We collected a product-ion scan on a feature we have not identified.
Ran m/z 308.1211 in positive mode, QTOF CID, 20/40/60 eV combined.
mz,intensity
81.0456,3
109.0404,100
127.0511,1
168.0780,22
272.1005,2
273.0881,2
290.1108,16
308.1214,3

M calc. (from [M+H]+): 308.1211 - 1.0073 = 307.1138 Da
Elemental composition C15H15F2N3O2 (+1.9 ppm, RDBE 9), picked from 39 formulas within 10 ppm.
Annotated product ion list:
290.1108 C15H14F2N3O+, loss of water (H2O)
168.0780 C7H10N3O2+, loss of C8H6F2
Substructures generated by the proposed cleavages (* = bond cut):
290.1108 *C1CC(c2ccc(F)c(F)c2)N(C(=O)c2cn(C)cn2)C1
168.0780 *C(O)CN(*)C(=O)c1cn(C)cn1
Our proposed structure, Cn1cnc(C(=O)N2CC(O)CC2c2ccc(F)c(F)c2)c1, matches the formula C15H15F2N3O2.
